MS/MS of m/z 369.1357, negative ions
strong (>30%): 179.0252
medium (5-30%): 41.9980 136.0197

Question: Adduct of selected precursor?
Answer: [M-H]-
Question: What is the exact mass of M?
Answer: 370.1441
Question: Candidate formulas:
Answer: C16H23ClF4N2O (-1.4 ppm), C17H21F3N4S (-2.5 ppm), C19H19FN4O3 (-3.1 ppm); 47 CHNOPSFCl formulas within 5 ppm
Question: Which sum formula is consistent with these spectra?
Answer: C19H19FN4O3
Question: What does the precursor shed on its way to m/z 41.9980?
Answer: C18H18FN3O2
Question: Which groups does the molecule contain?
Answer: amide; benzene ring; piperidine; pyrimidine; aryl fluoride
Question: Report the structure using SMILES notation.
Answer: n1(C2CCN(C(=O)c3cccn3C)CC2)c(=O)[nH]c2ccc(F)cc2c1=O
Question: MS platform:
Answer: Orbitrap ID-X
Question: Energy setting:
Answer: 60% (normalized)
